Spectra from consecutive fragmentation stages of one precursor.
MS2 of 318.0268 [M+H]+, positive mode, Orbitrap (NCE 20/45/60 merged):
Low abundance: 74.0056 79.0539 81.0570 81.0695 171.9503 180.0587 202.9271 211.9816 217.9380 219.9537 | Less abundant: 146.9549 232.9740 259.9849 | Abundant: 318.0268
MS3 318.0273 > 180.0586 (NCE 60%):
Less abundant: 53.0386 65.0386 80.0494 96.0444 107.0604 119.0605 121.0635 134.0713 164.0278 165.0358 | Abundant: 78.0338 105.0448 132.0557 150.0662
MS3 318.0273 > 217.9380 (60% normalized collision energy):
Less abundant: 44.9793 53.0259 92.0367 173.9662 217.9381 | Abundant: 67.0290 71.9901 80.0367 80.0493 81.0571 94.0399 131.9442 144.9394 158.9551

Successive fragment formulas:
C11H17BrN3OS+ -(C3H7BrO)-> C8H10N3S+
C11H17BrN3OS+ -(C6H12O)-> C5H5BrN3S+
- Provide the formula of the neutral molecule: C11H16BrN3OS
- Any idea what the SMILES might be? CSc1ncc(Br)c(N2CC(C)OC(C)C2)n1
- Compound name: 4-[5-bromo-2-(methylsulfanyl)pyrimidin-4-yl]-2,6-dimethylmorpholine
